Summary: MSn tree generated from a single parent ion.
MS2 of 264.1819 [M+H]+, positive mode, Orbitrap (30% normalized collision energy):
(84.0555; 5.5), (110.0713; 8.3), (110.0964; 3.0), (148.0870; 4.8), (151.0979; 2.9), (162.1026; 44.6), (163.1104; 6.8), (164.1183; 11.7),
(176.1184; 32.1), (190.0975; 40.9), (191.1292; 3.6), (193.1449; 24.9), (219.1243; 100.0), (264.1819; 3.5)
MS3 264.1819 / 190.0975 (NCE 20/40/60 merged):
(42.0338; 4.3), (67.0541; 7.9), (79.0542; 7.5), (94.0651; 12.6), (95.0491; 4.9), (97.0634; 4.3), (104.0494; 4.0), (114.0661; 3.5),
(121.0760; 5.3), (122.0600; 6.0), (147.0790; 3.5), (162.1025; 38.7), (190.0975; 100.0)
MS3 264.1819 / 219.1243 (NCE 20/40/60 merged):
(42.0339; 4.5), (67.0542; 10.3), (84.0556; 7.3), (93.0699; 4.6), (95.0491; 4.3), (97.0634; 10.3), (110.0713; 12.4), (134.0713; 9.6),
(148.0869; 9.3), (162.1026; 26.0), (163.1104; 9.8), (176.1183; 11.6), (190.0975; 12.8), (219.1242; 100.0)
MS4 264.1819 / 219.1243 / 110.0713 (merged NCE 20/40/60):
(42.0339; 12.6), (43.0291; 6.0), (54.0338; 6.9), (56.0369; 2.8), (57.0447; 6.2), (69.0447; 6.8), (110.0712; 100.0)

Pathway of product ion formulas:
C13H22N5O+, minus C3H10N2 gives C10H12N3O+
C13H22N5O+, minus C2H7N gives C11H15N4O+, minus C6H7NO gives C5H8N3+
Q: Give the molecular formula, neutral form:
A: C13H21N5O
Q: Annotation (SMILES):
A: CCNC(=O)N1CC(c2n[nH]c(C)n2)C(C2CC2)C1
